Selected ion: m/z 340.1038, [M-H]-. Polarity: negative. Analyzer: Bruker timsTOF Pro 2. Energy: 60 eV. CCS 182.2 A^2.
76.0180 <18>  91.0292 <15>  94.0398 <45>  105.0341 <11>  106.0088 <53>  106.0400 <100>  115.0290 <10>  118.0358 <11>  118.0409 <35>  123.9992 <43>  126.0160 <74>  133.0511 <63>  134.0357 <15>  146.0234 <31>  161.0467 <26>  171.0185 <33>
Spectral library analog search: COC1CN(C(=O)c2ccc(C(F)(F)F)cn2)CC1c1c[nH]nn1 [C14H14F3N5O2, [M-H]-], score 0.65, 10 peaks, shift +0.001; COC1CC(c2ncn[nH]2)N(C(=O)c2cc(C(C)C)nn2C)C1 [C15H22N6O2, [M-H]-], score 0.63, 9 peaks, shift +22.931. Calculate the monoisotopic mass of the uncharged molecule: 341.1100. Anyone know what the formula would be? C14H14F3N5O2. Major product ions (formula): 133.0511 C6H5N4-; 126.0160 C6H2F2N-; 106.0400 C5H4N3-. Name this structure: 2-[(2S,4R)-4-methoxy-2-(1H-1,2,4-triazol-5-yl)pyrrolidine-1-carbonyl]-5-(trifluoromethyl)pyridine. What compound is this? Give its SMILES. COC1CC(c2ncn[nH]2)N(C(=O)c2ccc(C(F)(F)F)cn2)C1.
